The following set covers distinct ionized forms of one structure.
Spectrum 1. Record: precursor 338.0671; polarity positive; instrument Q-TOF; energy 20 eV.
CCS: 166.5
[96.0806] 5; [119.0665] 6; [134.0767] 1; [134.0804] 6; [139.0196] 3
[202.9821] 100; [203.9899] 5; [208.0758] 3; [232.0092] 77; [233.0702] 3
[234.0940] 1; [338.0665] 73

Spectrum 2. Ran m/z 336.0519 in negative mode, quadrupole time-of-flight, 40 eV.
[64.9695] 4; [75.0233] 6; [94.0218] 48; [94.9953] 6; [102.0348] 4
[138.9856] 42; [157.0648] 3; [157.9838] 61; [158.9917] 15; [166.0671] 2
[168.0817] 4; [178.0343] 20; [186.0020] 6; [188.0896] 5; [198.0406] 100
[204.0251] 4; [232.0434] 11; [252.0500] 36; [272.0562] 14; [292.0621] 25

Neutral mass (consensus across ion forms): 337.0598 from 338.0671 as [M+H]+; 337.0592 from 336.0519 as [M-H]-
- Best-fit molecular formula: C13H14F3NO4S
- Main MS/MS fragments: from the [M+H]+ precursor, 232.0092 C8H7FNO4S+, 202.9821 C7H4FO4S+, 119.0665 C6H9F2+, 96.0806 C6H10N+
- Give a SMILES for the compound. CC1(CC(F)F)CN(S(=O)(=O)c2ccc(C(=O)O)cc2F)C1
